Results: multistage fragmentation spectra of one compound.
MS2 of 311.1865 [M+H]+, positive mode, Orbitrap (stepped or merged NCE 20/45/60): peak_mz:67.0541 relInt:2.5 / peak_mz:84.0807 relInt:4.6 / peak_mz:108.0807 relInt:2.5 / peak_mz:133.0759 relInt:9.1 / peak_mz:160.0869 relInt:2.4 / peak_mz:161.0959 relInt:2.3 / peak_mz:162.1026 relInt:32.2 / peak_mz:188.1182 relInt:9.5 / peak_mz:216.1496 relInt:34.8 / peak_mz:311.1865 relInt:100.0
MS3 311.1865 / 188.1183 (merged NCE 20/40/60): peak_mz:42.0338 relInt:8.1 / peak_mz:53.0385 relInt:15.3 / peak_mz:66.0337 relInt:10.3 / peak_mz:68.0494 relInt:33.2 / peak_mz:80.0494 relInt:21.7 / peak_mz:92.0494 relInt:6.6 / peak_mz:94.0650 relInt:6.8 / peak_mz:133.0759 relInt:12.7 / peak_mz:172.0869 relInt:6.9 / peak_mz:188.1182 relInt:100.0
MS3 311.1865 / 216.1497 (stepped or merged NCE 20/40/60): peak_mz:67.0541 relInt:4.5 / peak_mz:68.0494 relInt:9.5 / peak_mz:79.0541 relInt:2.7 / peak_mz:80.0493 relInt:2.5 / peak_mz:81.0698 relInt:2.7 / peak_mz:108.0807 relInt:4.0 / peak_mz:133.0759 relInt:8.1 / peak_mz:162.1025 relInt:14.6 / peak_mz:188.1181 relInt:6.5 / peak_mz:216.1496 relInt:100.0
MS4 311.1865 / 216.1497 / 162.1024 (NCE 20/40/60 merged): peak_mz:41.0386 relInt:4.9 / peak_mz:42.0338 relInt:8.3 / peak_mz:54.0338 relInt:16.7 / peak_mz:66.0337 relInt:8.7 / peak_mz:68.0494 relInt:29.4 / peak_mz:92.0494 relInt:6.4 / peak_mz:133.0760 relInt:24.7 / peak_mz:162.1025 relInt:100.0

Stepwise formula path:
C18H23N4O+, minus C7H9NO gives C11H14N3+
C18H23N4O+, minus C5H5NO gives C13H18N3+, minus C4H6 gives C9H12N3+
formula: C18H22N4O
smiles: Cc1cc(N2CCC(COc3ccccn3)C2)nc(C2CC2)n1
